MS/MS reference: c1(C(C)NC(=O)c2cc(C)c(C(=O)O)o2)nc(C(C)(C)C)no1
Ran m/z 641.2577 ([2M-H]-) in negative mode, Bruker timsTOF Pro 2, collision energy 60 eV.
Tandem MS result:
large [>30%]	149.072 177.067 276.136
medium [5-30%]	122.061 124.041 150.057 220.110
